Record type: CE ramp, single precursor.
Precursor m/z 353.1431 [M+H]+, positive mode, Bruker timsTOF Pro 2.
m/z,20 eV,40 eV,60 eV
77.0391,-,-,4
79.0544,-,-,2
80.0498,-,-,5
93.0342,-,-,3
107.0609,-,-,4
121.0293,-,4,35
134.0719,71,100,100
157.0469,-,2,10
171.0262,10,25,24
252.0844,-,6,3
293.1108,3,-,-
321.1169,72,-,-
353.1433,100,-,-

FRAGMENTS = 321.1169 C15H15F2N4O2+; 171.0262 C8H5F2O2+
FORMULA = C16H18F2N4O3
SMILES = COCc1nc2n(n1)CC(NC(=O)c1ccc(OC(F)F)cc1)CC2
